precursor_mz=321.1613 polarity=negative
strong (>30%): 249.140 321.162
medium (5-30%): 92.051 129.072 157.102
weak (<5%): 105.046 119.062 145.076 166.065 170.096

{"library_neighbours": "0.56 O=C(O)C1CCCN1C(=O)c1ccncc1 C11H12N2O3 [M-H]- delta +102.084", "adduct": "[M-H]-", "formula": "C20H22N2O2", "precursor_ion": "C20H21N2O2-", "groups": "carboxylic acid; tertiary amine; benzene ring; pyridine; pyrrolidine", "smiles": "O=C(O)c1cccnc1CN1CC(c2ccccc2)C2(CCC2)C1", "instrument": "Bruker timsTOF Pro 2", "collision_energy": "stepped 20/40/60 eV", "ccs": "180.0"}
